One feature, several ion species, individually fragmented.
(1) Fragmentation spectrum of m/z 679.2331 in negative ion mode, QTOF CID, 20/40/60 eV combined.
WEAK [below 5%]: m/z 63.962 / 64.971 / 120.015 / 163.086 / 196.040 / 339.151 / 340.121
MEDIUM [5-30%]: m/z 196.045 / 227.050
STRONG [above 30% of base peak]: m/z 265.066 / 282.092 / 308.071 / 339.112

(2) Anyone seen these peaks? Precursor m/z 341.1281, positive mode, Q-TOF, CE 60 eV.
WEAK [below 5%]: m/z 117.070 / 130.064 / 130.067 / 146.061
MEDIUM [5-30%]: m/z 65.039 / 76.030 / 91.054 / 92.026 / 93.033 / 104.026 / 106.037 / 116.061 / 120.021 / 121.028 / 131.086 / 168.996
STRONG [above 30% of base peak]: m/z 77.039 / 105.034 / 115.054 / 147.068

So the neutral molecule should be 340.1202 from 679.2331 as [2M-H]-; 340.1208 from 341.1281 as [M+H]+.
Molecular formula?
C14H20N4O4S
Major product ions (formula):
from the [M+H]+ precursor, 168.996 C7H5O3S+, 130.064 C9H8N+, 105.034 C7H5O+, 77.039 C6H5+, 76.030 C6H4+
Structural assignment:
C=CCNS(=O)(=O)c1cccc(C(=O)NCCNC(=O)NC)c1
